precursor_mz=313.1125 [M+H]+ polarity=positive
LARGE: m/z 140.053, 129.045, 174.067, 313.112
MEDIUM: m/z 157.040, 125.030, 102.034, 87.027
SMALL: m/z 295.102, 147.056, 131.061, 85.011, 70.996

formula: C16H16N4OS
groups: amide; pyridine; thiazole
smiles: CCc1cnc(CCNC(=O)c2nccc3cccnc23)s1
instrument: Bruker timsTOF Pro 2
collision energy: 20/40/60 eV combined
ccs: 172.6
